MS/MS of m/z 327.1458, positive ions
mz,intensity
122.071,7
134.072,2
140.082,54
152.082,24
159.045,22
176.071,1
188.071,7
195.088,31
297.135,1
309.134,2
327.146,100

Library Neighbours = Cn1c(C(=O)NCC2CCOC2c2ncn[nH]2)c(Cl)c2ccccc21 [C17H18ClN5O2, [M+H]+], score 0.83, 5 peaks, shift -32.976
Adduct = [M+H]+
Formula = C17H18N4O3
Precursor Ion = C17H19N4O3+
Fragments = 195.088 C8H11N4O2+; 188.071 C11H10NO2+; 159.045 C10H7O2+; 152.082 C7H10N3O+; 140.082 C6H10N3O+; 122.071 C6H8N3+
Smiles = Cc1c(C(=O)NCC2CCOC2c2ncn[nH]2)oc2ccccc12
Instrument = Bruker timsTOF Pro 2
Collision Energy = 20 eV
Ccs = 179.3
